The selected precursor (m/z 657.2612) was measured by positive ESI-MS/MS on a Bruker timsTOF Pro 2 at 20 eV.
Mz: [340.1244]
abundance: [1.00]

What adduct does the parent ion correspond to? [2M+Na]+. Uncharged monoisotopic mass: 317.1351. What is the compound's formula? C14H18F3N3O2. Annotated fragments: 340.1244 C14H18F3N3NaO2+.
